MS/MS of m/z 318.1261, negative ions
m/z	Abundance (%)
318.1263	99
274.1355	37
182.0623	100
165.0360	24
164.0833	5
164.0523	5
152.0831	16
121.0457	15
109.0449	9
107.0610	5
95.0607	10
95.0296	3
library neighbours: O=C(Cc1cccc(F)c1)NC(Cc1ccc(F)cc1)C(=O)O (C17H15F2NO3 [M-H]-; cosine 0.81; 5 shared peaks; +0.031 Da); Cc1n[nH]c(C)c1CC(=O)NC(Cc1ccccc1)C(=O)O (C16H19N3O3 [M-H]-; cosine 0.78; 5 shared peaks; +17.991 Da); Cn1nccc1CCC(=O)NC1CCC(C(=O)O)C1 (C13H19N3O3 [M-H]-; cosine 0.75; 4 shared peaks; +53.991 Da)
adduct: [M-H]-
formula: C16H18FN3O3
groups: carboxylic acid, amide, benzene ring, pyrazole, aryl fluoride
smiles: Cc1cc(C)nn1CC(=O)NC(Cc1ccc(F)cc1)C(=O)O
name: 2-[2-(3,5-dimethyl-1H-pyrazol-1-yl)acetamido]-3-(4-fluorophenyl)propanoic acid
instrument: Bruker timsTOF Pro 2
collision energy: 20/40/60 eV combined
ccs: 184.7
